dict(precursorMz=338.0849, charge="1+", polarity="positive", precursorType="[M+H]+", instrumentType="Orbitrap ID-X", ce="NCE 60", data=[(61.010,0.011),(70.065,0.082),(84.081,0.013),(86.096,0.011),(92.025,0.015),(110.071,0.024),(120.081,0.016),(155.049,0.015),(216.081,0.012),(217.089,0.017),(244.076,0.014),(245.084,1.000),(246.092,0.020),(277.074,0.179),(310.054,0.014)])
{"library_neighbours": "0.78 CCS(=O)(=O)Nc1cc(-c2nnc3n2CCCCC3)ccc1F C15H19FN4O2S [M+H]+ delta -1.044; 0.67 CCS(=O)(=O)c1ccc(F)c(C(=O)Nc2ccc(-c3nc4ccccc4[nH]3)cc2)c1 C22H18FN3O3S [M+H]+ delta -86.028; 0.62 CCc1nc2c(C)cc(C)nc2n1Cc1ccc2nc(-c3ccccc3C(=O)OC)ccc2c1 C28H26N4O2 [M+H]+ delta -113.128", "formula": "C19H15NO3S", "fragments": "245.084 C17H11NO+", "rdbe": "13", "name": "Ezutromid", "smiles": "CCS(=O)(=O)c1ccc2oc(-c3ccc4ccccc4c3)nc2c1"}
